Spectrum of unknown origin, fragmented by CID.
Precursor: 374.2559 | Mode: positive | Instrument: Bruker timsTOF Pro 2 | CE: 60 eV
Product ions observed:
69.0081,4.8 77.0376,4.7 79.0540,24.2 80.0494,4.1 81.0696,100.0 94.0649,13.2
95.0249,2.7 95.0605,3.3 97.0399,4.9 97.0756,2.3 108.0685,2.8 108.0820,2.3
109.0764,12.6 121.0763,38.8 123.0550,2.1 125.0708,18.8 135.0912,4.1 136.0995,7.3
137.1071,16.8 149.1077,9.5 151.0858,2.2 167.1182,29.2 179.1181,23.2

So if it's [M+H]+, the molecule itself is 374.2559 - 1.0073 = 373.2486 Da.
20 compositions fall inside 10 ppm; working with C20H31N5O2 (+2.3 ppm; RDBE 8).
Key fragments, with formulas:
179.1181 C10H15N2O+, loss of C10H17N3O
167.1182 C9H15N2O+, loss of C11H17N3O
137.1071 C8H13N2+, loss of C12H19N3O2
125.0708 C6H9N2O+, loss of C14H23N3O
121.0763 C7H9N2+, loss of C13H23N3O2
81.0696 C6H9+, loss of C14H23N5O2
79.0540 C6H7+, loss of C14H25N5O2
Each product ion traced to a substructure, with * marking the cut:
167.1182 *C1CCOC1c1ccnn1CC
81.0696 *C1CCC(*)CC1
79.0540 *C1CCC(*)CC1
Hit: 4-(3-ethyl-1,2,4-oxadiazol-5-yl)-N-{[(2R,3S)-2-(1-ethyl-1H-pyrazol-5-yl)oxolan-3-yl]methyl}cyclohexan-1-amine, C20H31N5O2, C1CC(c2nc(CC)no2)CCC1NCC1CCOC1c1ccnn1CC
